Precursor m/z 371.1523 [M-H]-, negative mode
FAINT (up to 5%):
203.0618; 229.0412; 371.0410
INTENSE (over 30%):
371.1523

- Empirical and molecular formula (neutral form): C19H21FN4O3
- Name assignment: N-[6-(4-fluorophenoxy)pyridin-3-yl]-octahydropyrazino[2,1-c][1,4]oxazine-8-carboxamide
- Candidate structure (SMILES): N12CCOCC1CN(C(=O)Nc1ccc(Oc3ccc(F)cc3)nc1)CC2
- MS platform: Orbitrap ID-X
- Energy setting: 20% (normalized)
